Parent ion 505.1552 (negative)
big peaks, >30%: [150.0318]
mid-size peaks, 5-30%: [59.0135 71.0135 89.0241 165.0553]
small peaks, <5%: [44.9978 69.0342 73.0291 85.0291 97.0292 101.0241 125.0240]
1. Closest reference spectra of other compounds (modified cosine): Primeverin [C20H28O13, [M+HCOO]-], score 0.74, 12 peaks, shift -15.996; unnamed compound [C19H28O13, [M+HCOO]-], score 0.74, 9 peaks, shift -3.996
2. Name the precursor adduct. [M+HCOO]-
3. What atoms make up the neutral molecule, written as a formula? C20H28O12
4. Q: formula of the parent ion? C21H29O14-
5. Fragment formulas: 165.0553 C9H9O3-; 150.0318 C8H6O3-; 125.0240 C6H5O3-; 89.0241 C3H5O3-; 85.0291 C4H5O2-; 71.0135 C3H3O2-; 59.0135 C2H3O2-
6. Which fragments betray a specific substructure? 59.0135 = acetate or sugar cross-ring ion
7. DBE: 7
8. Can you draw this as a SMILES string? COc1cc(C(C)=O)ccc1OC1OC(COC2OCC(O)C(O)C2O)C(O)C(O)C1O
9. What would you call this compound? Neolloydosin
10. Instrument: Orbitrap ID-X
11. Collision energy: NCE 60%
